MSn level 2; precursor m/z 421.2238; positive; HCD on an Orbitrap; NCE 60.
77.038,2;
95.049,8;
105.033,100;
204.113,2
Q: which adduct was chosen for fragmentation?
[M+H]+
Neutral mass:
420.2161
Deduce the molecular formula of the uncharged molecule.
C24H28N4O3
Which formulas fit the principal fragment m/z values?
105.033 C7H5O+; 95.049 C6H7O+
Anything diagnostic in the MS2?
105.033 = benzoyl, 77.038 = phenyl
rdbe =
13
Molecular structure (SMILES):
c1cccc2c1nc(NC(=O)C1(C)CCCN(C(=O)c3ccccc3)C1)n2CCOC
